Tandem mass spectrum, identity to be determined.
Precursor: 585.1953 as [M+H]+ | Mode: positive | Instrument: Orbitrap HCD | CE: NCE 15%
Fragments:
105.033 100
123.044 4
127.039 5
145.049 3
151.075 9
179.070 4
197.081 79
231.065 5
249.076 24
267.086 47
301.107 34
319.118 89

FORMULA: C30H32O12
SMILES: CC12CC(O)C3CC1(OC1OC(COC(=O)c4ccccc4)C(O)C(O)C1O)C3(COC(=O)c1ccccc1)C(=O)O2
NAME: Benzoylalbiflorin
